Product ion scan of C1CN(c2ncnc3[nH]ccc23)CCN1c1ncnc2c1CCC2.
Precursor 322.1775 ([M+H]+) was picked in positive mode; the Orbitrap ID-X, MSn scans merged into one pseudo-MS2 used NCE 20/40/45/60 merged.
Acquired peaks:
44.0495=0.03 = C2H6N+
64.0181=0.07 = C4H2N+
65.0385=0.03
70.0650=0.06 = C4H8N+
92.0493=0.03
118.0398=0.39 = C6H4N3+
119.0602=0.03 = C7H7N2+
136.0504=0.05
159.0664=0.05 = C8H7N4+
161.0821=0.19 = C8H9N4+
162.1025=0.27 = C9H12N3+
171.0664=0.04 = C9H7N4+
172.0743=0.03 = C9H8N4+
187.0978=1.00 = C10H11N4+
188.1182=0.04 = C11H14N3+
322.1774=0.99 = C17H20N7+
